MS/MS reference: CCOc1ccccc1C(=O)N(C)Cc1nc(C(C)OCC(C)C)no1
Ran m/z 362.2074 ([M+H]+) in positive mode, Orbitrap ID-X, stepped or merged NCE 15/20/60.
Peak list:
45.0333 ... 4 [C2H5O+]
57.0696 ... 11 [C4H9+]
65.0383 ... 3 [C5H5+]
91.0538 ... 4 [C7H7+]
93.0695 ... 7 [C7H9+]
103.0538 ... 6 [C8H7+]
121.0280 ... 34 [C7H5O2+]
121.0644 ... 25 [C8H9O+]
131.0487 ... 7 [C9H7O+]
149.0593 ... 100 [C9H9O2+]
202.1223 ... 2
220.0969 ... 7
